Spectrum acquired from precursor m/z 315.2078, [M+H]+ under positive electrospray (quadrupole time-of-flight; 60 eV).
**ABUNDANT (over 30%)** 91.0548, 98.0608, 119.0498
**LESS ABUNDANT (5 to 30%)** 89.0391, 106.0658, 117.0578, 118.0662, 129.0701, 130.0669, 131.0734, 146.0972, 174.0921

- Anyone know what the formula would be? C19H26N2O2
- Can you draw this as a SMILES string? C1CCN(Cc2cccc(C(=O)NCC3(CCC)CC3)c2)C1=O
